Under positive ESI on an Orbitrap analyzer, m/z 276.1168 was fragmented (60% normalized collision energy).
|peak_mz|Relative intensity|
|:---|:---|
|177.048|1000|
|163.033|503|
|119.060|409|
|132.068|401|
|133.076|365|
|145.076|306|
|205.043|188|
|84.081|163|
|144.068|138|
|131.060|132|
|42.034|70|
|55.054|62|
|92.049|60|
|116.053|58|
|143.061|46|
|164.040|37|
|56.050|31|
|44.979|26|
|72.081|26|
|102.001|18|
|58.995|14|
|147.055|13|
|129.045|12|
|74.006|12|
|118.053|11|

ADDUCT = [M+H]+
FORMULA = C14H17N3OS
SMILES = CC1CN(C(=O)CSc2nc3ccccc3n2C)C1
